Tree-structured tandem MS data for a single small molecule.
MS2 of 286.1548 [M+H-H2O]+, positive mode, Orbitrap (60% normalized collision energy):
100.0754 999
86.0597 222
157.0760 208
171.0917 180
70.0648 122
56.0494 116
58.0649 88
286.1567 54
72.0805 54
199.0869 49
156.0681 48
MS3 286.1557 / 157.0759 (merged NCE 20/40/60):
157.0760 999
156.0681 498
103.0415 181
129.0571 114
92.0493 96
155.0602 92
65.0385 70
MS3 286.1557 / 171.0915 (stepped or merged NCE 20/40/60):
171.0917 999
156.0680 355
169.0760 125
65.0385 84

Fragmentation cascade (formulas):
C16H20N3O2+, minus C6H11NO2 gives C10H9N2+
C16H20N3O2+, minus C5H9NO2 gives C11H11N2+
- Formula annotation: C16H21N3O3
- Best-matching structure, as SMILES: CCC(O)c1nc2ccccc2n1CC(=O)N1CCOCC1
